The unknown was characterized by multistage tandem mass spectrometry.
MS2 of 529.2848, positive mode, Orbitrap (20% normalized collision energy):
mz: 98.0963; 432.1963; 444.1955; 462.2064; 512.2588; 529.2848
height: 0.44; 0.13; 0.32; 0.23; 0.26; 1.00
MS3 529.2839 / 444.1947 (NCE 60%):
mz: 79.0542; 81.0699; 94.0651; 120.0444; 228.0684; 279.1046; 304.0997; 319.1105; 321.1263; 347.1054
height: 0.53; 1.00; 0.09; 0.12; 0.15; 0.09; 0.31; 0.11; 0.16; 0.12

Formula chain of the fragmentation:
C29H34FN8O+, minus C5H11N gives C24H23FN7O+
Q: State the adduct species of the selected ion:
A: [M+H]+
Q: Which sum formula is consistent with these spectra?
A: C29H33FN8O
Q: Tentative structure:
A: NC1CCC(Nc2nc(Nc3ccc(C(=O)N4CCCCC4)cc3)c3ncn(-c4cccc(F)c4)c3n2)CC1
Q: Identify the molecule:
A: Purfalcamine
